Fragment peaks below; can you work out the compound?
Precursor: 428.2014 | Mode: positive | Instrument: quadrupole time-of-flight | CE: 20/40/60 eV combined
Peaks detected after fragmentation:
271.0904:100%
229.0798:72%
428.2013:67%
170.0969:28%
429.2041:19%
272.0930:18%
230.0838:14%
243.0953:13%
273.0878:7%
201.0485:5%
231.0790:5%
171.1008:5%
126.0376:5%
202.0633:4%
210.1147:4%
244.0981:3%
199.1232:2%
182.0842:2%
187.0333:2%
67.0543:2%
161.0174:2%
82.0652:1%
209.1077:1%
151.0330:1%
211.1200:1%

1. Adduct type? [M+H]+
2. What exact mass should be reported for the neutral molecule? 427.1930
3. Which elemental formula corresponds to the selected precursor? C23H30N3O3S+
4. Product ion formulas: 271.0904 C15H15N2OS+; 243.0953 C14H15N2S+; 229.0798 C13H13N2S+; 201.0485 C11H9N2S+; 126.0376 C6H8NS+
5. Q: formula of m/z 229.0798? C13H13N2S+
6. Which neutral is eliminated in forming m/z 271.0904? C8H15NO2
7. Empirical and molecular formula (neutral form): C23H29N3O3S
8. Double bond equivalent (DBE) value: 11
9. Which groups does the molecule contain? ester; amide; thioether; benzene ring; piperidine; imidazole
10. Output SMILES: CCOC(=O)C1CCN(C(=O)CSc2nc3c(n2-c2ccccc2)CCCC3)CC1
